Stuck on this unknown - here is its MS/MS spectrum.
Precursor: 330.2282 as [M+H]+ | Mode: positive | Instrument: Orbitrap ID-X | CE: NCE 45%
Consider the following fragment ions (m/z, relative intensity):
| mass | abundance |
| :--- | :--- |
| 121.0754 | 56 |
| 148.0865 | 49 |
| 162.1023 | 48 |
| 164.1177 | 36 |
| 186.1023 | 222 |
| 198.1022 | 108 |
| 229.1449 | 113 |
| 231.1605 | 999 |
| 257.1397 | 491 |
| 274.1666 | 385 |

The [M+H]+ assignment implies a neutral mass of 330.2282 - 1.0073 = 329.2209 Da.
For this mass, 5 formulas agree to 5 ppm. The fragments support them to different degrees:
C18H35NS2 -0.5 ppm, 35%
C18H27N5O -1.9 ppm, 100%
C10H29ClFN9 -2.8 ppm, 35%
The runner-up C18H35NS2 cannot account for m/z 231.1605, which C18H27N5O explains as C13H19N4+.
Final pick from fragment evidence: C18H27N5O, at -1.9 ppm, RDBE 8.
Fragment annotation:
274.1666 C14H20N5O+, loss of butene (C4H8)
257.1397 C14H17N4O+, loss of C4H11N
231.1605 C13H19N4+, loss of C5H9NO
229.1449 C13H17N4+, loss of C5H11NO
198.1022 C12H12N3+, loss of C6H16N2O
186.1023 C11H12N3+, loss of C7H16N2O
121.0754 C7H9N2+, loss of C11H19N3O
Substructure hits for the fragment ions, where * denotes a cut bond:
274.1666 *NC(=O)N1CC2CN(c3ccc(C4CC4)nn3)CC2C1
257.1397 *C(=O)N1CC2CN(c3ccc(C4CC4)nn3)CC2C1
231.1605 *N1CC2CN(c3ccc(C4CC4)nn3)CC2C1
229.1449 *N1CC2CN(c3ccc(C4CC4)nn3)CC2C1
Solution: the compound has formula C18H27N5O and SMILES CC(C)(C)NC(=O)N1CC2CN(c3ccc(C4CC4)nn3)CC2C1.
